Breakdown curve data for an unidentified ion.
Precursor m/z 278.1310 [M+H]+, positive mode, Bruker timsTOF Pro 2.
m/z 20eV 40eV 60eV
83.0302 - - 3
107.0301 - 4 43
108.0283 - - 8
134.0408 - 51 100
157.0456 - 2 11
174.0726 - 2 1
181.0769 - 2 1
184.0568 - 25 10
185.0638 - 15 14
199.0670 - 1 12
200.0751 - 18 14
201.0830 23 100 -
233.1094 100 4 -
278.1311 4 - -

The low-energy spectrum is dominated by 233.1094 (C13H14FN2O+), the high-energy spectrum by 134.0408 (C8H5FN+).
Formula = C14H16FN3O2
Smiles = COC1CC(C(N)=O)N(Cc2cc(F)ccc2C#N)C1
